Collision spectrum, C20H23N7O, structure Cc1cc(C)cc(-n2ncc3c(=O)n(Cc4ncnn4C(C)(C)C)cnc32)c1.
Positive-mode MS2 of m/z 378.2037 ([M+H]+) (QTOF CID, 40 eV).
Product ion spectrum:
82.0407 [6%][C3H4N3+] 214.0991 [8%] 224.0837 [6%][C13H10N3O+] 240.1010 [4%][C11H10N7+] 241.1092 [100%][C13H13N4O+] 322.1417 [47%][C16H16N7O+]
Collision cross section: 199.5
